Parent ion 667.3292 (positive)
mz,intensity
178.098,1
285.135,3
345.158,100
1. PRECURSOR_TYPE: [2M+Na]+
2. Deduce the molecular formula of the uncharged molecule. C17H23FN2O3
3. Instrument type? Bruker timsTOF Pro 2
4. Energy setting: 40 eV
5. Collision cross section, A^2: 241.0
